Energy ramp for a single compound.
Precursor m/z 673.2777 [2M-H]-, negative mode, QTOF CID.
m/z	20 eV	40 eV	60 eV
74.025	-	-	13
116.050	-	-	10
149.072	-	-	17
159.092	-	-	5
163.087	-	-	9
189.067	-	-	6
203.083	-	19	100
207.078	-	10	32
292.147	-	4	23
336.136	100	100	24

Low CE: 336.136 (C19H18N3O3-) most intense. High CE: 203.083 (C11H11N2O2-) most intense.
Q: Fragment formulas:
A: 336.136 C19H18N3O3-; 292.147 C18H18N3O-; 207.078 C10H11N2O3-; 203.083 C11H11N2O2-; 149.072 C8H9N2O-; 116.050 C8H6N-; 74.025 C2H4NO2-
Q: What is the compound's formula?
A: C19H19N3O3
Q: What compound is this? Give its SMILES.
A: O=C(CCc1ccccn1)NC(Cc1c[nH]c2ccccc12)C(=O)O
